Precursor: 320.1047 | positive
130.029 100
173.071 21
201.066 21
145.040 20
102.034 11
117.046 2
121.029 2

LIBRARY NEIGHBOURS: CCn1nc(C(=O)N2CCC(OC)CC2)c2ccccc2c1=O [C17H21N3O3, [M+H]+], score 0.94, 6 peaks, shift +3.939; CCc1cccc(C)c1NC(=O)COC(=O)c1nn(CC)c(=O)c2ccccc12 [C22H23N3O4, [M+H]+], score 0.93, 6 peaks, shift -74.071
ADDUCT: [M+H-NH3]+
CANDIDATE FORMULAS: C14H24O7S (-0.9 ppm), C10H20F4N4O2S (-1.0 ppm), C11H22F2O9 (+2.3 ppm), C18H16N4O3 (+5.2 ppm), C15H26ClO4P (-5.2 ppm); 65 CHNOPSFCl formulas within 10 ppm
FORMULA: C18H16N4O3
SMILES: CCn1nc(C(=O)Nc2ccc(C(N)=O)cc2)c2ccccc2c1=O
INSTRUMENT: Bruker timsTOF Pro 2
COLLISION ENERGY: 40 eV
CCS: 175.1
